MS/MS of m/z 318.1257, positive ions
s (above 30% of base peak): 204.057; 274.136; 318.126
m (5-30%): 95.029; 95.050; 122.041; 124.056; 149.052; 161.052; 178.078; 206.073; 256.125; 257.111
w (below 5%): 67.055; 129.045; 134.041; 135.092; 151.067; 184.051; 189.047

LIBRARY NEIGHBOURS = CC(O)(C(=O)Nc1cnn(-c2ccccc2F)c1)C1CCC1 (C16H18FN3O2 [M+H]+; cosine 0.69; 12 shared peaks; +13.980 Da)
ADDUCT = [M+H]+
FORMULA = C16H16FN3O3
PRECURSOR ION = C16H17FN3O3+
GROUPS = carboxylic acid, amide, benzene ring, pyrazole, aryl fluoride
SMILES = O=C(O)C1(C(=O)Nc2cnn(-c3ccccc3F)c2)CCCC1
INSTRUMENT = Bruker timsTOF Pro 2
COLLISION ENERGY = stepped 20/40/60 eV
CCS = 177.0
